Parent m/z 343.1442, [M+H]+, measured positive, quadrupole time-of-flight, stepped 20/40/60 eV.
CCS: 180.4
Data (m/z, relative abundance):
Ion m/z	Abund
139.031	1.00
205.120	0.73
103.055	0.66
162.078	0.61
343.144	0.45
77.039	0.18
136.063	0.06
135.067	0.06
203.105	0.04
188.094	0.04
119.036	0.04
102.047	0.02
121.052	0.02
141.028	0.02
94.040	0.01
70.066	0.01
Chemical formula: C17H19ClN6
Which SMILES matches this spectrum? CC(c1ccccc1Cl)N1CCN(c2ncnc3nc[nH]c23)CC1
